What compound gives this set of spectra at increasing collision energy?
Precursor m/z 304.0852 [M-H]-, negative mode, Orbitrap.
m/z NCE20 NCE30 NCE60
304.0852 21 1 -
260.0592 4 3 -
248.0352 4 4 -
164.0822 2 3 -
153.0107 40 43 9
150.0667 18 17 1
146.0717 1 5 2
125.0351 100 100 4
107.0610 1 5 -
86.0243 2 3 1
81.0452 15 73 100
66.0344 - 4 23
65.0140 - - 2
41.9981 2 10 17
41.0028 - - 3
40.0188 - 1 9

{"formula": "C15H16ClN3O2", "smiles": "Cc1cc(C(=O)N2CCOC(c3ccc(Cl)cc3)C2)n[nH]1"}
